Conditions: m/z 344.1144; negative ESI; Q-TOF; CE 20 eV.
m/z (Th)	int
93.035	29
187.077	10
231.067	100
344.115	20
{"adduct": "[M-H]-", "candidate_formulas": "C18H19NO6 (+1.3 ppm), C11H17ClFN9O (-3.4 ppm), C10H22Cl2FN7O (-8.7 ppm); 67 CHNOPSFCl formulas within 10 ppm", "formula": "C18H19NO6", "fragments": "187.077 C12H11O2-, 93.035 C6H5O-", "name": "4-[5-methyl-4-(phenoxymethyl)furan-2-carbonyl]morpholine-3-carboxylic acid", "smiles": "Cc1oc(C(=O)N2CCOCC2C(=O)O)cc1COc1ccccc1"}
